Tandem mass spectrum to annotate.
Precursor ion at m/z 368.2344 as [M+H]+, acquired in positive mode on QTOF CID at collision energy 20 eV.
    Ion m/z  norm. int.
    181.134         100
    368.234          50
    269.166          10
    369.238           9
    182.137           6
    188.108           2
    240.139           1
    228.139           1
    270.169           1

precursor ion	C22H30N3O2+
fragments	269.166 C17H21N2O+, 181.134 C10H17N2O+
formula	C22H29N3O2
rdbe	10
smiles	CC(C)c1oc(C2CCCN2CC(=O)NCC2CC2)nc1-c1ccccc1
